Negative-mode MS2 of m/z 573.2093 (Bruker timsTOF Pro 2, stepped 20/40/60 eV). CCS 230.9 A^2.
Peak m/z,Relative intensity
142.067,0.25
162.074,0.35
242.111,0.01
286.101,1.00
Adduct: [2M-H]-
Formula: C12H15F2N3O3
Smiles: O=C(O)Cn1ccc(NC(=O)C2CCC(F)(F)CC2)n1
